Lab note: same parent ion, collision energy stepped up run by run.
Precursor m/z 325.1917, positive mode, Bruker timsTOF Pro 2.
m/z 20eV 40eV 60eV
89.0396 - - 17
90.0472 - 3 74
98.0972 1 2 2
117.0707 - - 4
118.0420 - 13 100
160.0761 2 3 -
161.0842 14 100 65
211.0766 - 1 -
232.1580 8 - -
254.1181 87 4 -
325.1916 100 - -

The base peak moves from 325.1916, C20H25N2O2+, at the lowest energy to 118.0420, C8H6O+, at the highest.
{"adduct": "[M+H]+", "fragments": "254.1181 C16H16NO2+, 161.0842 C10H11NO+, 118.0420 C8H6O+, 90.0472 C7H6+, 89.0396 C7H5+", "formula": "C20H24N2O2", "smiles": "c1ccccc1OCc1ccc(C(=O)NCCN2CCCC2)cc1"}
